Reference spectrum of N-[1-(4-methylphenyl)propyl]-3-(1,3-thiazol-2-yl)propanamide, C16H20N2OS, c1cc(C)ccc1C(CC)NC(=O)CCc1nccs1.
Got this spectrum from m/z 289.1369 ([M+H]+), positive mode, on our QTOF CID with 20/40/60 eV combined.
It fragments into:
mz:77.039 int:63 (C6H5+) / mz:79.055 int:66 (C6H7+) / mz:98.006 int:26 (C4H4NS+) / mz:103.055 int:50 (C8H7+) / mz:105.070 int:999 (C8H9+) / mz:112.022 int:52 (C5H6NS+) / mz:133.102 int:428 (C10H13+) / mz:140.017 int:194 (C6H6NOS+) / mz:157.043 int:64 (C6H9N2OS+)
Ion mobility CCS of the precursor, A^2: 174.8
